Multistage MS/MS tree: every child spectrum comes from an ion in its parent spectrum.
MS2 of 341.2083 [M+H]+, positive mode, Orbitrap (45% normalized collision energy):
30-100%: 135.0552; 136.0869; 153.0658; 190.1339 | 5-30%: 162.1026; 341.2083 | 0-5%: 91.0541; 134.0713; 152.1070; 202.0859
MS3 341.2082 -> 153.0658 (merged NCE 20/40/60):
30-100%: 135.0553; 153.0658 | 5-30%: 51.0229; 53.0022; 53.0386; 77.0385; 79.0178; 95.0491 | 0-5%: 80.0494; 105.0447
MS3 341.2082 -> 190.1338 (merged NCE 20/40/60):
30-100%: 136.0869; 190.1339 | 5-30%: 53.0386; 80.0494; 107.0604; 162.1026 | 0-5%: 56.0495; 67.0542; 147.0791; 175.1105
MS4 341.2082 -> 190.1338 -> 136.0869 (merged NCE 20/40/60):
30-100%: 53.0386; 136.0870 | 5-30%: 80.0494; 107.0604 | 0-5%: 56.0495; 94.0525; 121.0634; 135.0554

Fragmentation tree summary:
C18H25N6O+ -(C7H9N3O)-> C11H16N3+ -(C4H6)-> C7H10N3+
1. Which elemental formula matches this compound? C18H24N6O
2. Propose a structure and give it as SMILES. CCc1cc(N2CCC(NC(=O)c3cc4n(n3)CCC4)CC2)ncn1
